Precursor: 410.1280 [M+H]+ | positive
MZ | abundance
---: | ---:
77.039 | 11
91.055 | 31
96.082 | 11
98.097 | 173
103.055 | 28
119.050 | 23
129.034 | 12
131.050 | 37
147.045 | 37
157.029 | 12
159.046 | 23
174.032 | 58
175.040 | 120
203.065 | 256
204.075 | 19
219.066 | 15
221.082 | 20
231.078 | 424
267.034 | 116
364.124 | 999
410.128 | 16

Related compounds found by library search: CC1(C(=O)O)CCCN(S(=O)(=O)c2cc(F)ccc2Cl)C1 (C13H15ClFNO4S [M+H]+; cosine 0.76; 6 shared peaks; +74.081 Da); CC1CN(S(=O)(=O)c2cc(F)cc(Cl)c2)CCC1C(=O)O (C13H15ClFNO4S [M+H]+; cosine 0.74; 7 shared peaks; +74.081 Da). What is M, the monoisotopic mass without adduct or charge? 409.1195. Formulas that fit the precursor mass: C19H23NO7S (+2.9 ppm), C10H20ClF4N9S (+4.9 ppm), C13H24N5O6PS (+5.5 ppm), C11H26Cl2FN7O2S (-5.5 ppm); 178 CHNOPSFCl formulas within 10 ppm. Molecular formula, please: C19H23NO7S. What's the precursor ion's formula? C19H24NO7S+. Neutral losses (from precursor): CH2O2 (formic acid (or H2O + CO)) to 364.124. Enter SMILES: CCOC(=O)c1oc2ccc(S(=O)(=O)N3CCCCCC3C(=O)O)cc2c1C. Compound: 1-{[2-(ethoxycarbonyl)-3-methyl-1-benzofuran-5-yl]sulfonyl}azepane-2-carboxylic acid. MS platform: Bruker timsTOF Pro 2. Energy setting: stepped 20/40/60 eV. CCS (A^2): 197.3.
